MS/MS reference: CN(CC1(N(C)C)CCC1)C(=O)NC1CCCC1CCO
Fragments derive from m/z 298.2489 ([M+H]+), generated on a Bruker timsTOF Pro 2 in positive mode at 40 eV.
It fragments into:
mz: 70.066, abundance: 3
mz: 81.058, abundance: 3
mz: 84.082, abundance: 35
mz: 95.087, abundance: 10
mz: 96.082, abundance: 11
mz: 98.097, abundance: 59
mz: 112.113, abundance: 100
mz: 124.077, abundance: 6
mz: 141.103, abundance: 10
mz: 143.155, abundance: 7
mz: 169.134, abundance: 6
mz: 253.192, abundance: 5
CCS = 174.8
